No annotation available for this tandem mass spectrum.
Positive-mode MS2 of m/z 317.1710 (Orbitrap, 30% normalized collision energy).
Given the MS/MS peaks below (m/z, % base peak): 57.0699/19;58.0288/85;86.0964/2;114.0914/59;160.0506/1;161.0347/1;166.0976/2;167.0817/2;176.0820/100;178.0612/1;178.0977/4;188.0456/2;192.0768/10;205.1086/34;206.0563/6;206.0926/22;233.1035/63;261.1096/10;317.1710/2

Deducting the [M+H]+ adduct from the precursor gives 317.1710 - 1.0073 = 316.1637 Da.
A 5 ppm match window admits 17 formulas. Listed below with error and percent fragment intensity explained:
C10H21ClN10 -0.6 ppm, 64%
C15H28N2OS2 -1.8 ppm, 64%
C15H20N6O2 -3.3 ppm, 99%
The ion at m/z 58.0288 discriminates the candidates: C15H20N6O2 gives C2H4NO+, while C10H21ClN10 offers no subformula.
Highest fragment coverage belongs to C15H20N6O2, which deviates by -3.3 ppm and has RDBE 9.
Main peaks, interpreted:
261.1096 C11H13N6O2+, loss of butene (C4H8)
192.0768 C9H10N3O2+, loss of C6H11N3
176.0820 C9H10N3O+, loss of C6H11N3O
58.0288 C2H4NO+, loss of C13H17N5O
57.0699 C4H9+, loss of C11H12N6O2; butyl cation
Matched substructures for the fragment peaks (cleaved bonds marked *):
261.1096 *n1cc(C(=O)Nc2cc(C(=O)N(C)C)ccn2)nn1
192.0768 *C(=O)Nc1cc(C(=O)N(C)C)ccn1
57.0699 *C(C)(C)C
Output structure CN(C)C(=O)c1ccnc(NC(=O)c2cn(C(C)(C)C)nn2)c1, formula C15H20N6O2.
